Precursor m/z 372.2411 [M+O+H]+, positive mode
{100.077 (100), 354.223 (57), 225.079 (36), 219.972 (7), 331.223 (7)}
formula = C20H29N5O
groups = tertiary amine, benzene ring, morpholine, pyrrolidine
smiles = CC(CNc1nc2ccccc2nc1N1CCCC1)CN1CCOCC1
instrument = Bruker timsTOF Pro 2
collision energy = 20 eV
ccs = 187.0
